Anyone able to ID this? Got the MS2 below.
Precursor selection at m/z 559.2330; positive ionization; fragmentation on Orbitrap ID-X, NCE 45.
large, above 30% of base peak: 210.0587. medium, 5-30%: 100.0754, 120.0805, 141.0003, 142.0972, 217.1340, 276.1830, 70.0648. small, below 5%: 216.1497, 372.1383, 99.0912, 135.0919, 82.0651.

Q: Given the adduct [M+H]+, what is the neutral mass? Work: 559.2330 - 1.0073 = 558.2257 Da.
For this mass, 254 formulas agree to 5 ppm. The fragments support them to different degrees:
C24H36F2N6O3S2 -0.2 ppm, 100%
C23H38ClF3N4O4S +0.5 ppm, 100%
C26H34N6O6S -0.6 ppm, 100%
C17H36FN10O6PS -0.8 ppm, 100%
C22H38F3N4O5PS +0.8 ppm, 100%
Rather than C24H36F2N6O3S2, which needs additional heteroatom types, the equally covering C26H34N6O6S is selected (-0.6 ppm, RDBE 13).
Main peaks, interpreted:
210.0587 C10H12NO2S+, loss of C16H23N5O4
142.0972 C6H12N3O+, loss of C20H23N3O5S
141.0003 C6H5O2S+, loss of C20H30N6O4
120.0805 C8H10N+, loss of C18H25N5O6S; phenylalanine immonium
100.0754 C5H10NO+, loss of C21H25N5O5S
Matched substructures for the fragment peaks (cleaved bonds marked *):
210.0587 *C1CCCN1S(=O)(=O)c1ccccc1
142.0972 *C(=O)CCCCN=C(N)N
141.0003 *S(=O)(=O)c1ccccc1
100.0754 *CCCCC(=O)N*
Hence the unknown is O=C(O)C(Cc1ccc(NC(=O)CCCCN=C(N)N)cc1)NC(=O)C1CCCN1S(=O)(=O)c1ccccc1, corresponding to C26H34N6O6S.
